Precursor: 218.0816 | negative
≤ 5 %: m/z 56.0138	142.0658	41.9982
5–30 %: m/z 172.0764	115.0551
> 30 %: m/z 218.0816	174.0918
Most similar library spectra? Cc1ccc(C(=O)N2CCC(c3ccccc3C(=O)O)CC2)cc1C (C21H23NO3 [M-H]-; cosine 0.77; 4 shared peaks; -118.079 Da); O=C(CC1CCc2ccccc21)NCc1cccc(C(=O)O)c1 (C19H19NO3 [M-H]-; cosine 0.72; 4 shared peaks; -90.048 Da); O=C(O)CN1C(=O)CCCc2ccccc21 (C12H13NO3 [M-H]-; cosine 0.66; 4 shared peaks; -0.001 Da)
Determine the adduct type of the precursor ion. [M-H]-
Which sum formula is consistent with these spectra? C12H13NO3
Peak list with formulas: 174.0918 C11H12NO-, 172.0764 C11H10NO-, 115.0551 C9H7-
What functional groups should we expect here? carboxylic acid, amide, benzene ring
Report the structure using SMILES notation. O=C(O)CNC(=O)c1ccc2c(c1)CCC2
Instrument: Orbitrap ID-X, MSn scans merged into one pseudo-MS2
Which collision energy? stepped or merged NCE 20/30/40/60
